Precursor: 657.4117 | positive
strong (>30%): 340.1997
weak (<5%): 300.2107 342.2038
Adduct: [2M+Na]+
Neutral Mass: 317.2103
Formula: C18H27N3O2
Groups: amide; morpholine; pyrazole
Smiles: Cn1cc(C2CC2C(=O)N2CC(C)(C)OC3(CCCC3)C2)cn1
Instrument: Bruker timsTOF Pro 2
Collision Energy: 20/40/60 eV combined
Ccs: 271.1
